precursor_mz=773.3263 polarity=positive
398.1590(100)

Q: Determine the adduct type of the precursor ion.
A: [2M+Na]+
Q: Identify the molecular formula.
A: C21H21N5O2
Q: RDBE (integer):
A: 14
Q: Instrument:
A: Bruker timsTOF Pro 2
Q: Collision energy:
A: 60 eV
Q: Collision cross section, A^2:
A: 260.8
